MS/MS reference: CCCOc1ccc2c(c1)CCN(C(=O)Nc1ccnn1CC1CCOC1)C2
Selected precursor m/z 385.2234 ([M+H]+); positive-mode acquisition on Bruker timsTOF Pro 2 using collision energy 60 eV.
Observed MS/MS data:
194.0935/1.00 C9H12N3O2+
158.0610/0.61 C10H8NO+
105.0706/0.49 C8H9+
122.0359/0.39 C5H4N3O+
130.0662/0.38 C9H8N+
110.0358/0.34 C4H4N3O+
133.0656/0.28 C9H9O+
176.0736/0.26 C10H10NO2+
